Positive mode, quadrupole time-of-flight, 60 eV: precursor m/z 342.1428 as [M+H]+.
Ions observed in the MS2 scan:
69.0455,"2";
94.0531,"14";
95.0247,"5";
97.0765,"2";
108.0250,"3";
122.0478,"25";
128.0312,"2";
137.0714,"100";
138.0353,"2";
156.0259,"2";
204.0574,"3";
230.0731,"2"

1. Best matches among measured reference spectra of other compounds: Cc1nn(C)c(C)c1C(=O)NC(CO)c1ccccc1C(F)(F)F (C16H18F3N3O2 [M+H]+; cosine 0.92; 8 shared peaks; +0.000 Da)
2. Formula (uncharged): C16H18F3N3O2
3. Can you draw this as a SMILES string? CCn1nc(C(C)C)cc1C(=O)Nc1ccc(F)cc1OC(F)F
4. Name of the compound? N-[2-(difluoromethoxy)-4-fluorophenyl]-1-ethyl-3-(propan-2-yl)-1H-pyrazole-5-carboxamide
